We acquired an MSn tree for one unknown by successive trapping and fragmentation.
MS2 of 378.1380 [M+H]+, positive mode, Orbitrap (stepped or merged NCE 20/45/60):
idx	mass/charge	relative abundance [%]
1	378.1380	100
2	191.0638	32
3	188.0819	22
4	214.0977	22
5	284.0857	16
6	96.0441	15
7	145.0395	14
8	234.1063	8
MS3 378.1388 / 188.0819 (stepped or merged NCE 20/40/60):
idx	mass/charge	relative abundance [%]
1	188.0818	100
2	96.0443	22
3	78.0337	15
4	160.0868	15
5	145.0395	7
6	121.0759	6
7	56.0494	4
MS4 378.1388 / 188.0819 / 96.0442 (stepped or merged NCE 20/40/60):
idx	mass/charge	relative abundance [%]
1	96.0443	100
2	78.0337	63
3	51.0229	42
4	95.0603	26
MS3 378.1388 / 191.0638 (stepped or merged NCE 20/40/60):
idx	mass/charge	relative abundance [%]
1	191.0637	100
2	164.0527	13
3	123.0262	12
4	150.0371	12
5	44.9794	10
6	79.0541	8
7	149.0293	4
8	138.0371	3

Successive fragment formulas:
C20H20N5OS+, minus C10H10N2S gives C10H10N3O+
C20H20N5OS+, minus C10H9N3O gives C10H11N2S+
formula: C20H19N5OS
smiles: Cc1cccc2sc(N3CCN(c4cc(=O)n5ccccc5n4)CC3)nc12
